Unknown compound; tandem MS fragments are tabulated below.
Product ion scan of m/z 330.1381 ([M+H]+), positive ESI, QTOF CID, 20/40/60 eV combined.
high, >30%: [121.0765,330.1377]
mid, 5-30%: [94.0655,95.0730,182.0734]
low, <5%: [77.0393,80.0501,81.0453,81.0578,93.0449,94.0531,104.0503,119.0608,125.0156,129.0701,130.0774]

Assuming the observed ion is [M+H]+, M is 330.1381 - 1.0073 = 329.1308 Da.
42 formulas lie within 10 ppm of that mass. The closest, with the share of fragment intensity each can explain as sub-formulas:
C16H19N5OS -0.6 ppm, 100%
C13H17F2N5O3 +2.7 ppm, 100%
C18H20ClN3O +4.1 ppm, 100%
C21H16FN3 -6.1 ppm, 100%
Both C18H20ClN3O and C21H16FN3 account for the product ions equally. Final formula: C18H20ClN3O (+4.1 ppm, RDBE 10).
The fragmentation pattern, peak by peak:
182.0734 C10H13ClN+, loss of C8H8N2O
125.0156 C7H6Cl+, loss of C11H15N3O; chlorobenzyl
121.0765 C7H9N2+, loss of C11H12ClNO
95.0730 C6H9N+, loss of C12H12ClN2O
94.0655 C6H8N+, loss of C12H13ClN2O
93.0449 C5H5N2+, loss of C13H16ClNO
80.0501 C5H6N+, loss of C13H15ClN2O
77.0393 C6H5+, loss of C12H16ClN3O; phenyl
Which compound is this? N-{1-[(3-chlorophenyl)methyl]cyclopropyl}-4,5,6,7-tetrahydro-1H-indazole-4-carboxamide, C18H20ClN3O, SMILES [nH]1ncc2c1CCCC2C(=O)NC1(Cc2cccc(Cl)c2)CC1.
Spatial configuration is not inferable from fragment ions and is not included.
